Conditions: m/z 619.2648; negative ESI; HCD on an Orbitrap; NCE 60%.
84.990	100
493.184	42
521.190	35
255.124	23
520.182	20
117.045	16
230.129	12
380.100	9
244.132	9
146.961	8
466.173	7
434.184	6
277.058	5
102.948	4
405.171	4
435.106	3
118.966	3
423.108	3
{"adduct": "[M-H]-", "formula": "C33H35F3N6O3", "smiles": "CC(C)CCNC(=O)c1ccc2c(c1)nc(Nc1n[nH]c3ccc(-c4ccccc4OC(F)(F)F)cc13)n2C1CCC(O)CC1", "name": "IRAK inhibitor 4"}
